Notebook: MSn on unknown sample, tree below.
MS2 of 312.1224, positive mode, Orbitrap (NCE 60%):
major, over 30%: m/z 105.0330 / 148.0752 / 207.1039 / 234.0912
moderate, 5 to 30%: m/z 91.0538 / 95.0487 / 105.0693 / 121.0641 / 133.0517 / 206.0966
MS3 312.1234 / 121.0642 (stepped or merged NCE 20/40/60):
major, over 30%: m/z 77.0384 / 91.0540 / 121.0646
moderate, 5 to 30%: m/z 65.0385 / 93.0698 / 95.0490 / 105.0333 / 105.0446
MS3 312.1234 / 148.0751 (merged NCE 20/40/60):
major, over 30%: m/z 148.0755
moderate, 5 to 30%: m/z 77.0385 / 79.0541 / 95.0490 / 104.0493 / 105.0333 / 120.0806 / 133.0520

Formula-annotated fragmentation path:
C18H18NO4+, minus C10H9NO3 gives C8H9O+
C18H18NO4+, minus C9H8O3 gives C9H10NO+
Ionized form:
[M+H]+
From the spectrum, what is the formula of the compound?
C18H17NO4
What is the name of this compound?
methyl hydroxy(1-methyl-2-oxo-2,3-dihydro-1H-indol-3-yl)phenylacetate
Annotation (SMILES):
COC(=O)C(O)(c1ccccc1)C1C(=O)N(C)c2ccccc21
